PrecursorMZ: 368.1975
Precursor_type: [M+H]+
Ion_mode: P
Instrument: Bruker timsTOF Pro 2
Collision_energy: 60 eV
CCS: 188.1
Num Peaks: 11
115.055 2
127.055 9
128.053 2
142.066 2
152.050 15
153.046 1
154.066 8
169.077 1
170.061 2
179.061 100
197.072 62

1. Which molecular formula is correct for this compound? C21H25N3O3
2. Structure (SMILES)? CC1CN(C(=O)Nc2cccnc2-c2ccccc2)CC2(CCOC2C)O1
